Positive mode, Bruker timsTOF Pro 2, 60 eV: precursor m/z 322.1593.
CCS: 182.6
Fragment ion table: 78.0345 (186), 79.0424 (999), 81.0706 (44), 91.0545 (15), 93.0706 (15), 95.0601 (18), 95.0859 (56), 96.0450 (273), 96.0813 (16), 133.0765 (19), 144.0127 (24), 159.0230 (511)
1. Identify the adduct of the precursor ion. [M+H]+
2. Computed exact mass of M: 321.1511
3. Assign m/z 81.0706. C6H9+
4. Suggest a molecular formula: C16H23N3O2S
5. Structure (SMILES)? CC(C)(C)C1CCC(C#N)(NS(=O)(=O)c2cccnc2)CC1
